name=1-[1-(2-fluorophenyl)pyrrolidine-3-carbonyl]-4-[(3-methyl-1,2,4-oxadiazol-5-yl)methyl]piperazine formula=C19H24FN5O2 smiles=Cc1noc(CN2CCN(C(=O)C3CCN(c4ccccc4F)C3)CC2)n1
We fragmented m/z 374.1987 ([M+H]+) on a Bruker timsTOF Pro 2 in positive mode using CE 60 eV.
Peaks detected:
95.030 17
98.084 7
99.092 17
115.055 9
122.040 100
124.056 7
127.087 7
162.072 32
164.087 57
190.067 60
CCS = 194.3
